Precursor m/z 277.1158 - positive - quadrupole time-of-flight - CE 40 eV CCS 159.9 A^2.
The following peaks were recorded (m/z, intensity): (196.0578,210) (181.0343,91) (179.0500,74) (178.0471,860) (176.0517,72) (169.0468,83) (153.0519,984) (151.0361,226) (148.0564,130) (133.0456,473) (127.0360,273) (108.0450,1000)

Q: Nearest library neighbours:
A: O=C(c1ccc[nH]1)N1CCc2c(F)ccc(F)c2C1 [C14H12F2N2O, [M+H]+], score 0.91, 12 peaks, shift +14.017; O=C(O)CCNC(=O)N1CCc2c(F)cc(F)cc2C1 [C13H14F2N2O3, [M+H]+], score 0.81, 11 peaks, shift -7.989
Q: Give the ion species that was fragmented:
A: [M+H]+
Q: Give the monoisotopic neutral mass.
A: 276.1074
Q: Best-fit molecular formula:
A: C15H14F2N2O
Q: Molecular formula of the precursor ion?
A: C15H15F2N2O+
Q: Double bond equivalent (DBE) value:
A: 9
Q: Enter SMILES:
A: c1(C(=O)N2CCc3c(F)ccc(F)c3C2)cc[nH]c1C
